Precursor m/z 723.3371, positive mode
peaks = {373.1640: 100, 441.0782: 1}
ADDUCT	[2M+Na]+
NEUTRAL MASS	350.1743
FORMULA	C20H22N4O2
FRAGMENTS	373.1640 C20H22N4NaO2+
RDBE	12
INSTRUMENT	Bruker timsTOF Pro 2
COLLISION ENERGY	60 eV
CCS	272.5
